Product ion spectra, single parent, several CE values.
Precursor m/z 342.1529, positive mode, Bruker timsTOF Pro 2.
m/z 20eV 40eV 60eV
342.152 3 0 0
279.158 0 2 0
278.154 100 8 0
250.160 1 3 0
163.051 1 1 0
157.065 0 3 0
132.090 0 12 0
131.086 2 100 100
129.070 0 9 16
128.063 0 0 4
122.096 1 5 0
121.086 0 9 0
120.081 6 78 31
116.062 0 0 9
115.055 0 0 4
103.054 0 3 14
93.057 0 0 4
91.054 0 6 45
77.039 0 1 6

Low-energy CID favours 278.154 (C19H20NO+), whereas high-energy CID favours 131.086 (C10H11+).
ADDUCT	[M+H]+
FRAGMENTS	278.154 C19H20NO+; 131.086 C10H11+; 129.070 C10H9+; 120.081 C8H10N+; 103.054 C8H7+; 91.054 C7H7+
FORMULA	C20H23NO2S
SMILES	c1(C)c(CS(C)=O)cccc1NC(=O)C1CCCc2ccccc21
